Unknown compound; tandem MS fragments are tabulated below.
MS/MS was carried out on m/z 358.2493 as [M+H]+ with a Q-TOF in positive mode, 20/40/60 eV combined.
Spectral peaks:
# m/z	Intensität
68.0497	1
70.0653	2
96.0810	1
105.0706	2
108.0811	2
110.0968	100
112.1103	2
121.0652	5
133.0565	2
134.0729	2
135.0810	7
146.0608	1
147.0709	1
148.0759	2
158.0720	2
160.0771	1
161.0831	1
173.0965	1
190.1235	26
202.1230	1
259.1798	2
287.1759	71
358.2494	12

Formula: C21H31N3O2
Smiles: COc1ccc(C(CNC(=O)C2CCCN2C2CC2)N2CCCC2)cc1
